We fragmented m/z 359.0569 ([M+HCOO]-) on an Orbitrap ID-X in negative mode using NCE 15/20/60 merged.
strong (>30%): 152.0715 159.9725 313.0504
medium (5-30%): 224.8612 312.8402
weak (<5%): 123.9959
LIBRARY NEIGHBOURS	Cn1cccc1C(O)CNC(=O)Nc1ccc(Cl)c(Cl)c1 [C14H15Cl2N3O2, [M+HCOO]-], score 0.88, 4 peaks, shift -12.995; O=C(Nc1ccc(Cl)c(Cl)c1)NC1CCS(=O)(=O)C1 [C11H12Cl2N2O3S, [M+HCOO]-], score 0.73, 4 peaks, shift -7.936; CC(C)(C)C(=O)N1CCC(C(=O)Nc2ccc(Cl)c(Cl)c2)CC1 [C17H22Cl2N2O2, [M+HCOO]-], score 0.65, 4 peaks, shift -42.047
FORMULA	C14H16Cl2N2O2
PRECURSOR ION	C15H17Cl2N2O4-
FRAGMENTS	313.0504 C14H15Cl2N2O2-, 159.9725 C6H4Cl2N-, 152.0715 C8H10NO2-
GROUPS	amide, benzene ring, aryl chloride
SMILES	NC(=O)C1CCCCC1C(=O)Nc1ccc(Cl)c(Cl)c1
NAME	Lu AF21934
